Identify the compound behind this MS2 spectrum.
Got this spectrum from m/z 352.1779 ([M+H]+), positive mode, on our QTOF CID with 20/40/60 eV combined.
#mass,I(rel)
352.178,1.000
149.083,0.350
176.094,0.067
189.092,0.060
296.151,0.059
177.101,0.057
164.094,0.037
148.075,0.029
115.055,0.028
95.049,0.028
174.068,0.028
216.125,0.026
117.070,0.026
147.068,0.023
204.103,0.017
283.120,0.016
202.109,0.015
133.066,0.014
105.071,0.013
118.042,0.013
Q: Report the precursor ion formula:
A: C19H22N5O2+
Q: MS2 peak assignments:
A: 189.092 C12H13O2+; 176.094 C8H10N5+; 149.083 C7H9N4+
Q: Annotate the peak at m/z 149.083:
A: C7H9N4+
Q: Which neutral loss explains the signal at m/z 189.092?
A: C7H9N5
Q: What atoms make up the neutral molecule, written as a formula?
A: C19H21N5O2
Q: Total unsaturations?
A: 12
Q: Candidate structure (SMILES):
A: CCc1nnc2ccc(N3CCCC3c3ccc4c(c3)OCCO4)nn12
